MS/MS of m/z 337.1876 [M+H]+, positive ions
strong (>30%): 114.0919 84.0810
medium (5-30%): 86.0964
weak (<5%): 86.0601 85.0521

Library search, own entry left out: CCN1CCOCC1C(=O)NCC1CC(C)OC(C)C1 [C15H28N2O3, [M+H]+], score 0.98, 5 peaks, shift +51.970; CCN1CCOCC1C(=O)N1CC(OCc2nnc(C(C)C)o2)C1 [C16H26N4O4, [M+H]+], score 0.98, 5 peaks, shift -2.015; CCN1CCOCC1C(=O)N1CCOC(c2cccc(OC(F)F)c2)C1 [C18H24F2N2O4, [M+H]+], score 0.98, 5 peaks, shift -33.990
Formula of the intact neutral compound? C16H24N4O4
Any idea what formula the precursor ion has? C16H25N4O4+
Note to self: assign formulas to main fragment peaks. 114.0919 C6H12NO+; 86.0964 C5H12N+; 86.0601 C4H8NO+; 84.0810 C5H10N+
Proper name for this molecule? 3-{3-[(3-cyclopropyl-1,2,4-oxadiazol-5-yl)methoxy]azetidine-1-carbonyl}-4-ethylmorpholine
Any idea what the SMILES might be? CCN1CCOCC1C(=O)N1CC(OCc2nc(C3CC3)no2)C1
Which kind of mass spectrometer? Bruker timsTOF Pro 2
Which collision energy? 60 eV
Collision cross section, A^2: 185.6
